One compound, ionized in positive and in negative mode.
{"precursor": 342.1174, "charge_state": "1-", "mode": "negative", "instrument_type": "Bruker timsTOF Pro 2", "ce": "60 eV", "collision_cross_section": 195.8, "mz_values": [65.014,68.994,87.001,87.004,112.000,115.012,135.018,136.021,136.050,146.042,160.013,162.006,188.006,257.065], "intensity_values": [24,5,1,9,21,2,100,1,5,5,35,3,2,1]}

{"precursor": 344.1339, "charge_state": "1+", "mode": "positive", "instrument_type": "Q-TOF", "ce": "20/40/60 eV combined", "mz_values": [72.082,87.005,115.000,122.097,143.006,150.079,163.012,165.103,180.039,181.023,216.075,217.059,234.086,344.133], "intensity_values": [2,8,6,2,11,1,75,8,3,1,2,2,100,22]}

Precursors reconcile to 343.1247 from 342.1174 as [M-H]-, 343.1266 from 344.1339 as [M+H]+.
Q: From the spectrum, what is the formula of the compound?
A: C14H16F3N5O2
Q: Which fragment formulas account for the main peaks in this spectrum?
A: from the [M+H]+ precursor, 234.086 C9H11F3N3O+, 163.012 C5H2F3N2O+
Q: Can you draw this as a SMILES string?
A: CC(C)C(NC(=O)c1cc(C(F)(F)F)n[nH]1)c1nc(C2CC2)no1
